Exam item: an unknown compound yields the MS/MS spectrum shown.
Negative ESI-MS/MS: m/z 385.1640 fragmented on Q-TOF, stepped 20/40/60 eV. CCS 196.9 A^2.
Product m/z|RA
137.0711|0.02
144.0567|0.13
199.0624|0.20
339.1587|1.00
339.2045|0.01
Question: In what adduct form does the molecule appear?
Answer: [M+HCOO]-
Question: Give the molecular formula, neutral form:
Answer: C17H20N6O2
Question: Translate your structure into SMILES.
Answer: O=C1CC2(CCN(C(=O)NCc3ccnc(-n4cccn4)c3)C2)CN1
